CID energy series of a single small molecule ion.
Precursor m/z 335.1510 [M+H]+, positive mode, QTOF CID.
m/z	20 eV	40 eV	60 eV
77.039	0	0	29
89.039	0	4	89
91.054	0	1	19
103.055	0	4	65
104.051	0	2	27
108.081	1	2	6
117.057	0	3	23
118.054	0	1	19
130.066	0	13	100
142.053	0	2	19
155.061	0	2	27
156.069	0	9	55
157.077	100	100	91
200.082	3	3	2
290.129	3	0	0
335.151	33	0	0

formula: C19H18N4O2
name: N-(3-methylphenyl)-N'-{[3-(1H-pyrazol-1-yl)phenyl]methyl}ethanediamide
smiles: Cc1cccc(NC(=O)C(=O)NCc2cccc(-n3cccn3)c2)c1
